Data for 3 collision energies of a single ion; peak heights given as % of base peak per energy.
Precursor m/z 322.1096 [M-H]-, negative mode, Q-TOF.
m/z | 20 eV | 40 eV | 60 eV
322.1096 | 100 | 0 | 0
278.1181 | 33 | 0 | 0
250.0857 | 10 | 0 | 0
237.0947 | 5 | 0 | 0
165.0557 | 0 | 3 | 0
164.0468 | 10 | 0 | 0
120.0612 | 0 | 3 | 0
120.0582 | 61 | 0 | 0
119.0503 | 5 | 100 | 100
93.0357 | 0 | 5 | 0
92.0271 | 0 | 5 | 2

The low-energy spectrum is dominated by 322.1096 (C19H16NO4-), the high-energy spectrum by 119.0503 (C8H7O-).
1. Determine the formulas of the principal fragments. 278.1181 C18H16NO2-, 250.0857 C16H12NO2-, 164.0468 C9H8O3-, 120.0582 C8H8O-, 119.0503 C8H7O-
2. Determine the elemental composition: C19H17NO4
3. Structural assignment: O=C(O)CCc1ccc(OCc2coc(-c3ccccc3)n2)cc1
